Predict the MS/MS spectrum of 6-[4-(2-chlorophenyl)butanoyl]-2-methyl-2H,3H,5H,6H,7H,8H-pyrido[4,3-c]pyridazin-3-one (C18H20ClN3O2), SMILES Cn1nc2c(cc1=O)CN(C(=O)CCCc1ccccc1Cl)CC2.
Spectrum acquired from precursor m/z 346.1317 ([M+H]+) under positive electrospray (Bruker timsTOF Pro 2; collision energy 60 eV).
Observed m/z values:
strong (>30%): 125.0158 [C7H6Cl+]
medium (5-30%): 80.0496 [C5H6N+] 89.0389 [C7H5+] 107.0606 [C6H7N2+] 108.0449 [C6H6NO+] 128.0628 [C10H8+] 137.0716 [C7H9N2O+] 138.0787 149.0711 [C8H9N2O+] 164.0824 [C8H10N3O+]
weak (<5%): 98.9998 109.0763 [C6H9N2+] 121.0758 [C7H9N2+] 150.0656 [C7H8N3O+] 163.0744
CCS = 176.1
